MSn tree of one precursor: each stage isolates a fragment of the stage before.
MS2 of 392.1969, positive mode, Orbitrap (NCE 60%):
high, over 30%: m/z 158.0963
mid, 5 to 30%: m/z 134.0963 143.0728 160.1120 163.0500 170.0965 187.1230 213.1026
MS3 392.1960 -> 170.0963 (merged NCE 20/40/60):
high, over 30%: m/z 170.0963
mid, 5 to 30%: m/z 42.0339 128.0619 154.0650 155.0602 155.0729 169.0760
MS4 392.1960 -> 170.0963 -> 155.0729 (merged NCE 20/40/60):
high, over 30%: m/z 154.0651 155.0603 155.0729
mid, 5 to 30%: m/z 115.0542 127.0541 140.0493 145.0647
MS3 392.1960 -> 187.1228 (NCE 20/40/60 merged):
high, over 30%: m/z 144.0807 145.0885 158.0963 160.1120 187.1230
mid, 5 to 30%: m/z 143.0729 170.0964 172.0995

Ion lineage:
C23H26N3O3+ -(C11H14N2O3)-> C12H12N+ -(CH3)-> C11H9N+
C23H26N3O3+ -(C11H11NO3)-> C12H15N2+
1. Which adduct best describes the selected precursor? [M+H]+
2. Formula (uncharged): C23H25N3O3
3. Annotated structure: n1(C)cc2c3c(cccc31)CN(C(=O)Nc1ccc(CC(=O)OCC)cc1)CC2
4. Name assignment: ETHYL 2-(4-{[(1-METHYL-1,3,4,6-TETRAHYDRO-5H-AZEPINO[5,4,3-CD]INDOL-5-YL)CARBONYL]AMINO}PHENYL)ACETATE
